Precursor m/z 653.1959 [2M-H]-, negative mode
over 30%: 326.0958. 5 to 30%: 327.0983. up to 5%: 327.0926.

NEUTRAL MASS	327.1019
FORMULA	C17H14FN3O3
INSTRUMENT	Bruker timsTOF Pro 2
COLLISION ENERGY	20 eV
CCS	250.9
